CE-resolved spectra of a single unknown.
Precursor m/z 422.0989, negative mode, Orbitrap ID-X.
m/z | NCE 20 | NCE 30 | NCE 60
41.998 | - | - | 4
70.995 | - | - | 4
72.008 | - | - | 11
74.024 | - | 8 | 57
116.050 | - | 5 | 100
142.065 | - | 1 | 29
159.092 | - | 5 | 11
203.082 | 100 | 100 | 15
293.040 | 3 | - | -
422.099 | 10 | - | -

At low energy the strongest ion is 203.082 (C11H11N2O2-), but at high energy 116.050 (C8H6N-) outgrows it.
- How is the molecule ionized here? [M-H]-
- Product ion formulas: 203.082 C11H11N2O2-, 159.092 C10H11N2-, 116.050 C8H6N-, 74.024 C2H4NO2-, 72.008 C2H2NO2-
- Elemental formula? C22H18FN3O3S
- Structure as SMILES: O=C(Cc1csc(-c2ccc(F)cc2)n1)NC(Cc1c[nH]c2ccccc12)C(=O)O
